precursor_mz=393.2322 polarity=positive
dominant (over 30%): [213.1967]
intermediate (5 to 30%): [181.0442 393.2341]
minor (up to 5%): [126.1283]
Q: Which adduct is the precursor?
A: [M+H]+
Q: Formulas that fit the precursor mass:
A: C20H32N4O2S (+0.8 ppm), C19H37ClN2O2S (-3.8 ppm), C12H31ClF2N8O2 (+5.8 ppm), C11H31F2N8O3P (+6.2 ppm); 56 CHNOPSFCl formulas within 10 ppm
Q: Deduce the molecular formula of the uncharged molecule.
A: C20H32N4O2S
Q: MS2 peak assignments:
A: 213.1967 C12H25N2O+, 181.0442 C8H9N2OS+
Q: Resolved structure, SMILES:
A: O=C(Nc1nc2c(s1)CCCC2)N1CCC(CCCN2CCOCC2)CC1
Q: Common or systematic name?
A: 4-[3-(morpholin-4-yl)propyl]-N-(4,5,6,7-tetrahydro-1,3-benzothiazol-2-yl)piperidine-1-carboxamide
Q: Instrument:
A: Bruker timsTOF Pro 2
Q: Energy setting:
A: 20 eV
Q: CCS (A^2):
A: 194.4
